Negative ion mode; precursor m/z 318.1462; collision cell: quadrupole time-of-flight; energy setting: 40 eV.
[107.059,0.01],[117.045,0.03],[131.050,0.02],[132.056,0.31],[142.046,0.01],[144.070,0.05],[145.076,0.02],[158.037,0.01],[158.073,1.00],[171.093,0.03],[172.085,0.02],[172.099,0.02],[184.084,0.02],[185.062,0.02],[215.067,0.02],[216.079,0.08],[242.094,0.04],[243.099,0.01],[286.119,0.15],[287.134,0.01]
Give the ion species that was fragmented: [M-H]-. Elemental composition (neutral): C16H21N3O4. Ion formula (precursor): C16H20N3O4-. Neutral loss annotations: CH4O (methanol) to 286.119. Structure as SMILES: COCCn1c(NC(=O)C2OCCOC2C)nc2ccccc21. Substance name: rac-(2R,3R)-N-[1-(2-methoxyethyl)-1H-1,3-benzodiazol-2-yl]-3-methyl-1,4-dioxane-2-carboxamide.
